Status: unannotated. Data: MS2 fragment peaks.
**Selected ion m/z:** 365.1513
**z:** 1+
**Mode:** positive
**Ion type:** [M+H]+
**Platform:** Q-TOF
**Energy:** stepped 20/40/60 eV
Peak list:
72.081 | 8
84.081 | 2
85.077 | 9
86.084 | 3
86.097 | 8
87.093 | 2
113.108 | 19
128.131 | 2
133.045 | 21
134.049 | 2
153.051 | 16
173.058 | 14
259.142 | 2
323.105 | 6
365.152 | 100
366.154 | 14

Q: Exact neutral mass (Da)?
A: 364.1432
Q: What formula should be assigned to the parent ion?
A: C16H24F3N2O2S+
Q: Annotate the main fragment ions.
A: 153.051 C9H7F2+, 133.045 C9H6F+, 113.108 C6H13N2+
Q: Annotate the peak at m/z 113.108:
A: C6H13N2+
Q: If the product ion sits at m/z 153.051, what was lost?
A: C7H17FN2O2S
Q: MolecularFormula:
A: C16H23F3N2O2S
Q: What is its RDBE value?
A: 5
Q: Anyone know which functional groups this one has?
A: tertiary amine, sulfonamide, benzene ring, piperazine, trifluoromethyl
Q: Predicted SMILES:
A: CC(C)N1CCN(S(=O)(=O)CCc2ccc(C(F)(F)F)cc2)CC1
